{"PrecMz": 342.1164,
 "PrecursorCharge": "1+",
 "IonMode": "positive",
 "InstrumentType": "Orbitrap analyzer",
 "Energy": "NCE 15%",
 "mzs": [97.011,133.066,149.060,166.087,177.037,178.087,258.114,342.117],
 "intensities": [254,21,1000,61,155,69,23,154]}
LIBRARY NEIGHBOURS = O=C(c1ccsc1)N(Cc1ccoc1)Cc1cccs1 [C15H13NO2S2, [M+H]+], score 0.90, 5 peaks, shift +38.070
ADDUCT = [M+H]+
CANDIDATE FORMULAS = C19H17ClFN3 (-1.1 ppm), C10H21FN5O3PS (+1.3 ppm), C19H19NO3S (+1.6 ppm), C14H26Cl2NO2P (+3.8 ppm); 32 CHNOPSFCl formulas within 5 ppm
FORMULA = C19H19NO3S
GROUPS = amide, benzene ring, furan, thiophene
SMILES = CCOc1ccccc1C(=O)N(Cc1ccoc1)Cc1cccs1
